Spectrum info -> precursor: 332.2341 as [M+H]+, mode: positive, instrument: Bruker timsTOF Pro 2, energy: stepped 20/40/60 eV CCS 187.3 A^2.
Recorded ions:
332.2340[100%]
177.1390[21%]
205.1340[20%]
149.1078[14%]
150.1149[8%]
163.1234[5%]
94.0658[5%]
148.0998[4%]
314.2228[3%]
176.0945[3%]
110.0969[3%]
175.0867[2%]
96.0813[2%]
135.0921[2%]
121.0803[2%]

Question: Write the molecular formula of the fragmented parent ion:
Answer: C19H30N3O2+
Question: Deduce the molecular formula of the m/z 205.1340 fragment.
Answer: C12H17N2O+
Question: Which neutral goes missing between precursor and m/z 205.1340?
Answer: C7H13NO
Question: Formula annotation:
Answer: C19H29N3O2
Question: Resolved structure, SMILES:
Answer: CCC(C)c1nc(C)c(CC(=O)N2CCC3CCC(O)C32)c(C)n1
